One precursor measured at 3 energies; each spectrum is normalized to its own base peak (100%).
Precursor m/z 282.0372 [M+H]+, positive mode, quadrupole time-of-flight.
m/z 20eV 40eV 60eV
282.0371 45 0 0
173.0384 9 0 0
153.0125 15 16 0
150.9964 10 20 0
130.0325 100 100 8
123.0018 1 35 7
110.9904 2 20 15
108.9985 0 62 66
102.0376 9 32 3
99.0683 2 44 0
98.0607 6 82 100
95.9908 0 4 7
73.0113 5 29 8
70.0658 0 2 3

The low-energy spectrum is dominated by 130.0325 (C5H8NOS+), the high-energy spectrum by 98.0607 (C5H8NO+).
Formula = C11H11N3O2S2
Smiles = CN1CCC(Sc2nnc(-c3cccs3)o2)C1=O
Name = 1-methyl-3-{[5-(thiophen-2-yl)-1,3,4-oxadiazol-2-yl]sulfanyl}pyrrolidin-2-one
